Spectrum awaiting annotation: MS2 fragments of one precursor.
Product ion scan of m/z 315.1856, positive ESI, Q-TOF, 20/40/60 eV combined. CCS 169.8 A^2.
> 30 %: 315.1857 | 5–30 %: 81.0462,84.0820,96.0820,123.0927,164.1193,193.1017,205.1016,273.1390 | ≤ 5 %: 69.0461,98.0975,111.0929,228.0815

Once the [M+H]+ adduct is accounted for, M = 315.1856 - 1.0073 = 314.1783 Da.
With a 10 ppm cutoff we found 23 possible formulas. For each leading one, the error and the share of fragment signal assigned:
C12H20F2N8 +1.4 ppm, 100%
C14H26N4O2S +2.2 ppm, 100%
C9H21F3N8O -2.3 ppm, 100%
C14H23FN4O3 +9.2 ppm, 92%
On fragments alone C14H26N4O2S and C12H20F2N8 are a draw. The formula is C14H26N4O2S (+2.2 ppm, RDBE 4).
Interpretation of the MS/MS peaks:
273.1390 C11H21N4O2S+, loss of propene (C3H6)
164.1193 C9H14N3+, loss of C5H13NO2S
123.0927 C7H11N2+, loss of C7H16N2O2S
84.0820 C5H10N+, loss of C9H17N3O2S; tetrahydropyridinium (piperidine type)
81.0462 C4H5N2+, loss of C10H22N2O2S
Annotated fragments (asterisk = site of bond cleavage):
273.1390 *n1cncc1CN1CCCC(S(=O)(=O)N(C)C)C1
123.0927 *Cc1cncn1C(C)C
84.0820 *C1CCCN(*)C1
81.0462 *Cc1cncn1*
Identified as CC(C)n1cncc1CN1CCCC(S(=O)(=O)N(C)C)C1 (molecular formula C14H26N4O2S).
Stereochemistry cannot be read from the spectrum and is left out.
